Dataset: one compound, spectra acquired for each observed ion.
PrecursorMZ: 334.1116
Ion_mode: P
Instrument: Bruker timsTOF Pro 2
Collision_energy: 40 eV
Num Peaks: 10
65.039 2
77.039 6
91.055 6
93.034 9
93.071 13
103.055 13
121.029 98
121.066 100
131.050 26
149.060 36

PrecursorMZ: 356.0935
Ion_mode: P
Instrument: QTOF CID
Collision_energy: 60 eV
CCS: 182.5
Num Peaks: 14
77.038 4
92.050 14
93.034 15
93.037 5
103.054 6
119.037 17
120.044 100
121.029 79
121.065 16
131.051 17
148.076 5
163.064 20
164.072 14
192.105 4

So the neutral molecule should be 333.1043 from 334.1116 as [M+H]+, 333.1043 from 356.0935 as [M+Na]+.
{"formula": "C17H19NO4S", "fragments": "from the [M+H]+ precursor, 149.060 C9H9O2+; 131.050 C9H7O+; 121.066 C8H9O+; 121.029 C7H5O2+; 93.071 C7H9+", "smiles": "c1cccc(OCC)c1C(=O)NCCS(=O)(=O)c1ccccc1"}
